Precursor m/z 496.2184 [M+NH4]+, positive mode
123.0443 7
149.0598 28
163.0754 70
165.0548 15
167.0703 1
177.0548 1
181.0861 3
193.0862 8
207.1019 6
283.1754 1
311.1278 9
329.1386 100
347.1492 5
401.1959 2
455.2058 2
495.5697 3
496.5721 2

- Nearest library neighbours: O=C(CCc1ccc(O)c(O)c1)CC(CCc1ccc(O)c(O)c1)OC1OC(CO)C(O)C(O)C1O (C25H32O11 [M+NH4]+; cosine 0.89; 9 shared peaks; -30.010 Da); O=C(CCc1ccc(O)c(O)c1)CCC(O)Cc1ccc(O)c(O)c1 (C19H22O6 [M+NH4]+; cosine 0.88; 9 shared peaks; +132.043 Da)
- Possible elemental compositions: C26H24F6N2 (+0.4 ppm), C24H30O10 (+1.4 ppm), C30H32Cl2O (+3.2 ppm), C18H31N4O9P (+3.6 ppm), C29H26N4OS (+3.9 ppm); 144 CHNOPSFCl formulas within 5 ppm
- What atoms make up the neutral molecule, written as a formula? C24H30O10
- Where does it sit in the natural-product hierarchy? Shikimates and Phenylpropanoids / Diarylheptanoids / Linear diarylheptanoids
- Groups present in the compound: ketone, phenol, alcohol, glycoside, benzene ring
- SMILES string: c1(CCC(CC(=O)CCc2ccc(O)c(O)c2)OC2OCC(O)C(O)C2O)ccc(O)c(O)c1
- Identity: Oregonin
- Which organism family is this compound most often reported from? Betulaceae
- Which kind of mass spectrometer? Orbitrap ID-X
- Energy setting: 20% (normalized)
